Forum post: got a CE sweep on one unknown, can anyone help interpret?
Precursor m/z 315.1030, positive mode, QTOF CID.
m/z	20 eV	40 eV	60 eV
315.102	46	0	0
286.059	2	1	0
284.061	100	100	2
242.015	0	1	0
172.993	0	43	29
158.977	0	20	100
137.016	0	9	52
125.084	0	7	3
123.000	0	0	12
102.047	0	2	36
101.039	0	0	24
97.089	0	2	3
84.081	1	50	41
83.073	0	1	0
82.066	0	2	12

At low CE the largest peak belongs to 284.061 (C14H16Cl2NO+); by high CE, 158.977 (C7H5Cl2+) is largest.
adduct	[M+H]+
fragments	284.061 C14H16Cl2NO+; 172.993 C8H7Cl2+; 158.977 C7H5Cl2+; 137.016 C8H6Cl+; 123.000 C7H4Cl+; 102.047 C8H6+; 101.039 C8H5+; 84.081 C5H10N+
formula	C15H20Cl2N2O
name	3-(2,3-dichlorophenyl)-1-{2-[(methylamino)methyl]pyrrolidin-1-yl}propan-1-one
smiles	CNCC1CCCN1C(=O)CCc1cccc(Cl)c1Cl
